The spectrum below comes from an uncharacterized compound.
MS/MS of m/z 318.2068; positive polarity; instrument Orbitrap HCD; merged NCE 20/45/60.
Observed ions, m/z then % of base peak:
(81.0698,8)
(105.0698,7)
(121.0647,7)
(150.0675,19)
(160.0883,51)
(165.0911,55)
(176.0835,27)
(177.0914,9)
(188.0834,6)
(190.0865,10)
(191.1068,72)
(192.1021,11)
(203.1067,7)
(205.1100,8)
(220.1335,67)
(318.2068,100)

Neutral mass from [M+H]+: 318.2068 - 1.0073 = 317.1995 Da.
Got 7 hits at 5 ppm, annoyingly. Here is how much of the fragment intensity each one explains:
C12H27N7OS -0.8 ppm, 27%
C19H27NO3 +1.4 ppm, 100%
C9H25F2N7O3 +2.6 ppm, 20%
C14H28ClN5O +4.1 ppm, 40%
C13H28N5O2P +4.6 ppm, 38%
Final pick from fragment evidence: C19H27NO3, at +1.4 ppm, RDBE 7.
Product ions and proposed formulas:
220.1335 C13H18NO2+, loss of C6H10O
192.1021 C11H14NO2+, loss of C8H14O
191.1068 C12H15O2+, loss of C7H13NO
176.0835 C11H12O2+, loss of C8H16NO
165.0911 C10H13O2+, loss of C9H15NO
160.0883 C11H12O+, loss of C8H16NO2
150.0675 C9H10O2+, loss of C10H18NO
Matched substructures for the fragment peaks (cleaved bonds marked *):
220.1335 *CC1c2cc(OC)c(OC)cc2CCN1C*
192.1021 *C1c2cc(OC)c(OC)cc2CCN1*
165.0911 *CCc1cc(OC)c(OC)cc1*
150.0675 *Cc1cc(OC)c(OC)cc1*
Class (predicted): Organoheterocyclic compounds > Tetrahydroisoquinolines
The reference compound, COc1cc2c(cc1OC)C1CC(=O)C(CC(C)C)CN1CC2, has the formula C19H27NO3.
